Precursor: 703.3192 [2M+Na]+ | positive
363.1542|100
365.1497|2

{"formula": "C17H20N6O2", "fragments": "363.1542 C17H20N6NaO2+", "instrument": "Bruker timsTOF Pro 2", "collision_energy": "60 eV", "ccs": "262.3"}
